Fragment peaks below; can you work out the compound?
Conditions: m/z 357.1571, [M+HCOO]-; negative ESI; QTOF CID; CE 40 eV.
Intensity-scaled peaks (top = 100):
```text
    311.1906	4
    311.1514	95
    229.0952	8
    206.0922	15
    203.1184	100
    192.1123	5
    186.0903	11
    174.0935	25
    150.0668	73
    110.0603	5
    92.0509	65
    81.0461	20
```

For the [M+HCOO]- case the neutral comes to 357.1571 - 44.9982 = 312.1589 Da.
At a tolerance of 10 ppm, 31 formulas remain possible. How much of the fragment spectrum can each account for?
C17H20N4O2 +0.9 ppm, 99%
C10H20N10S -1.3 ppm, 99%
C15H19F3N4 +8.7 ppm, 99%
C13H16N10 +9.5 ppm, 99%
The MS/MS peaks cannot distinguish C17H20N4O2 from C13H16N10. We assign C17H20N4O2 (+0.9 ppm error, RDBE 10).
Explained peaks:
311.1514 C17H19N4O2-, loss of formic acid from the adduct (CH2O2)
206.0922 C10H12N3O2-, loss of C8H9NO2
203.1184 C12H15N2O-, loss of C6H6N2O3
192.1123 C10H14N3O-, loss of C8H7NO3
174.0935 C11H12NO-, loss of C7H9N3O3
150.0668 C7H8N3O-, loss of C11H13NO3
110.0603 C6H8NO-, loss of C12H13N3O3
92.0509 C6H6N-, loss of C12H15N3O4
81.0461 C4H5N2-, loss of C14H16N2O4
Fragment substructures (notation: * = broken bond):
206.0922 *C(=O)C1CCCN(C(=O)c2cnn(*)c2)C1
203.1184 *N1CCCC(C(=O)Nc2ccccc2)C1
192.1123 *C1CCCN(C(=O)c2cnn(C)c2)C1
92.0509 *Nc1ccccc1
It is 1-(1-methyl-1H-pyrazole-4-carbonyl)-N-phenylpiperidine-3-carboxamide, C17H20N4O2; SMILES string Cn1cc(C(=O)N2CCCC(C(=O)Nc3ccccc3)C2)cn1.
Stereochemistry: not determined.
